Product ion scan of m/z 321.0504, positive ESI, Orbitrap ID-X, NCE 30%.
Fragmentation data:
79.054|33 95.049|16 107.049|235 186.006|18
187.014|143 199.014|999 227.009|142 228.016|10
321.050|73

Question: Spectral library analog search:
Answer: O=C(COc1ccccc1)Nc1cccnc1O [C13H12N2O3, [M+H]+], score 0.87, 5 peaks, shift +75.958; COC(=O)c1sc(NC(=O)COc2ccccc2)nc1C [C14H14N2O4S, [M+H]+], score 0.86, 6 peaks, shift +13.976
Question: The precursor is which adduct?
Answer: [M+H]+
Question: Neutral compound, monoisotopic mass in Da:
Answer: 320.0431
Question: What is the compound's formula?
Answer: C15H10F2N2O2S
Question: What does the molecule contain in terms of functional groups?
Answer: amide, benzene ring, thiazole, aryl fluoride
Question: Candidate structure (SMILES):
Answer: O=C(COc1ccccc1)Nc1nc2c(F)cc(F)cc2s1
